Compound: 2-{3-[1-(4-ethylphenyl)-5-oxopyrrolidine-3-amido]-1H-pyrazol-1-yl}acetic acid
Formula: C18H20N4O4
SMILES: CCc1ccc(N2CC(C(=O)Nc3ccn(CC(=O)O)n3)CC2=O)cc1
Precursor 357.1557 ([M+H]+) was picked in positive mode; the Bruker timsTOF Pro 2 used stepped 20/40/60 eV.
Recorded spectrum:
# High (above 30% of base peak)
134.097 [C9H12N+]	224.067 [C9H10N3O4+]
# Mid (5-30%)
119.073 [C8H9N+]	178.062 [C8H8N3O2+]	357.156 [C18H21N4O4+]
# Low (below 5%)
79.055 [C6H7+]	96.056 [C4H6N3+]	106.066 [C7H8N+]	122.072 [C6H8N3+]	142.062 [C5H8N3O2+]	150.067 [C7H8N3O+]	196.072 [C8H10N3O3+]	216.103 [C13H14NO2+]
